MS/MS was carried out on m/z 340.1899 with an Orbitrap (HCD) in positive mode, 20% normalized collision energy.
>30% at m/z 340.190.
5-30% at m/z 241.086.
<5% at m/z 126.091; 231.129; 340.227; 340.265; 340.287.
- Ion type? [M+H]+
- Exact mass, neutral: 339.1834
- Determine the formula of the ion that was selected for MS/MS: C21H26NO3+
- Write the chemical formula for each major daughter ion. 241.086 C15H13O3+
- The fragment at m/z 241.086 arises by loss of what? C6H13N
- Formula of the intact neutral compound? C21H25NO3
- Does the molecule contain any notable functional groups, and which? amide; benzene ring; piperidine
- Give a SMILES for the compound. CC1CCN(C(=O)c2cccc(OCCOc3ccccc3)c2)CC1
